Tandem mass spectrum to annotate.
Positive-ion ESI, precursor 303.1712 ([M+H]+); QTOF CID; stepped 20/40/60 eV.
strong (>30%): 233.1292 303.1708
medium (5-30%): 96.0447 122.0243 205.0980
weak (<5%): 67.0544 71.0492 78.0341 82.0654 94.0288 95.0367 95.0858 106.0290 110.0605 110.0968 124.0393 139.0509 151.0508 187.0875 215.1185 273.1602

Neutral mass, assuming [M+H]+: 303.1712 - 1.0073 = 302.1639 Da.
A 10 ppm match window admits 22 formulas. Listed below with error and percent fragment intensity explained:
C10H22N8OS +0.6 ppm, 93%
C17H22N2O3 +2.9 ppm, 100%
C12H23ClN6O +5.7 ppm, 98%
C11H23N6O2P +6.3 ppm, 84%
C10H19FN8O2 +8.0 ppm, 100%
Fragment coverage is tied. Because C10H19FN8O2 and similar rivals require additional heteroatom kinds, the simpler C17H22N2O3 is chosen (+2.9 ppm; RDBE 8).
Fragment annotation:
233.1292 C13H17N2O2+, loss of C4H6O
205.0980 C11H13N2O2+, loss of C6H10O
124.0393 C6H6NO2+, loss of C11H17NO
122.0243 C6H4NO2+, loss of C11H19NO
96.0447 C5H6NO+, loss of C12H17NO2
82.0654 C5H8N+, loss of C12H15NO3
71.0492 C4H7O+, loss of C13H16N2O2
Best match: O=C(c1ccnc(OC2CCOC2)c1)N1CCC2(CCC2)C1 [C17H22N2O3]
